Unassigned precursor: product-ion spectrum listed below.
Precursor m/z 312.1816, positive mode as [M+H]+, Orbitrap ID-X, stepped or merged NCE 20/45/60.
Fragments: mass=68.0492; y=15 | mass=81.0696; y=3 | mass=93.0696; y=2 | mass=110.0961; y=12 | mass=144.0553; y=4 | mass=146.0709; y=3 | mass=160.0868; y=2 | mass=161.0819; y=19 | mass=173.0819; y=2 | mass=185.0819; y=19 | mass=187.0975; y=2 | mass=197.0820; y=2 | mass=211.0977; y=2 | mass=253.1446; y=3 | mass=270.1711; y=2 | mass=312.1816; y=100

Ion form [M+H]+; neutral M computed as 312.1816 - 1.0073 = 311.1743.
Formula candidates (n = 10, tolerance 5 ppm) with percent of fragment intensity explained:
C17H29NS2 +0.6 ppm, 35%
C17H21N5O -0.9 ppm, 100%
C9H25N7O3S +1.2 ppm, 42%
C12H21F4N5 +3.3 ppm, 41%
C14H22FN5O2 -4.6 ppm, 61%
Formula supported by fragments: C17H21N5O, -0.9 ppm, RDBE 10.
Main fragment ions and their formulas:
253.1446 C15H17N4+, loss of C2H5NO
185.0819 C10H9N4+, loss of C7H13NO
161.0819 C8H9N4+, loss of C9H13NO
146.0709 C8H8N3+, loss of C9H14N2O
144.0553 C8H6N3+, loss of C9H16N2O
110.0961 C7H12N+, loss of C10H10N4O
68.0492 C4H6N+, loss of C13H16N4O
Each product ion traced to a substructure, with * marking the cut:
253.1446 *CC1CC(C)N(c2nc(C)nc3cnccc23)C1C*
185.0819 *C(C)N(*)c1nc(C)nc2cnccc12
161.0819 *N(*)c1nc(C)nc2cnccc12
146.0709 *c1nc(C)nc2cnccc12
The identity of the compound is CC(=O)N1CC2CC(C)N(c3nc(C)nc4cnccc34)C2C1, formula C17H21N5O.
Record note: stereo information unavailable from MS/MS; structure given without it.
